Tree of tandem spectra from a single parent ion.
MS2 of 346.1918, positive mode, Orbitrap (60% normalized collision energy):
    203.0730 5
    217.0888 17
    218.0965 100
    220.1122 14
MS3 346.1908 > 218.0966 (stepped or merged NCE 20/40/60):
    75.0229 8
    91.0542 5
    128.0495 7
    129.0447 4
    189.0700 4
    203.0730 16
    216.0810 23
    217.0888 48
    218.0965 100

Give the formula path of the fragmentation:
C22H24N3O+ -(C6H12N2O)-> C16H12N+
Adduct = [M+H]+
Formula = C22H23N3O
Smiles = Cc1cccc(-c2cc(C(=O)N3CCN(C)CC3)c3ccccc3n2)c1
